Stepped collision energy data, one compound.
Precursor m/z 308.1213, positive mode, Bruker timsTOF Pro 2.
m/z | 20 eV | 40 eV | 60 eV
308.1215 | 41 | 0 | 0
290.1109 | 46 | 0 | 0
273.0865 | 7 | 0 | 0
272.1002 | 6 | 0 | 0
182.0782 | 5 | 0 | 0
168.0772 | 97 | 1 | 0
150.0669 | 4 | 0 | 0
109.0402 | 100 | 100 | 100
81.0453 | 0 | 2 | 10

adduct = [M+H]+
fragments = 290.1109 C15H14F2N3O+; 168.0772 C7H10N3O2+; 109.0402 C5H5N2O+
formula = C15H15F2N3O2
smiles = Cn1cnc(C(=O)N2CC(O)CC2c2cc(F)ccc2F)c1
name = 5-(2,5-difluorophenyl)-1-(1-methyl-1H-imidazole-4-carbonyl)pyrrolidin-3-ol
